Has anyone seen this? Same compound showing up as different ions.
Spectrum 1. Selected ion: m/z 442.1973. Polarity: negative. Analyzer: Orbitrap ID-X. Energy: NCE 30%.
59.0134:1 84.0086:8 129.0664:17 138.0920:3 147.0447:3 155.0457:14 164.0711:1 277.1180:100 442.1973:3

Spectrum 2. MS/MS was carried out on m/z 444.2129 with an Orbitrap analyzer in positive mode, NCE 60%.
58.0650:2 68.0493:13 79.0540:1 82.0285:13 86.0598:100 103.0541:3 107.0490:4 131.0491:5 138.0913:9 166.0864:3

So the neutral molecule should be 443.2046 from 442.1973 as [M-H]-, 443.2056 from 444.2129 as [M+H]+.
- Top-ranked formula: C23H29N3O6
- Assign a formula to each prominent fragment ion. from the [M-H]- precursor, 277.1180 C14H17N2O4-; 155.0457 C6H7N2O3-; 129.0664 C5H9N2O2-; 84.0086 C3H2NO2-
- SMILES: Cc1cc(C(C(=O)N2CC(O)CC2C(=O)NC(CC(=O)O)c2ccccc2)C(C)C)on1
- Name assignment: VHL Ligand 8
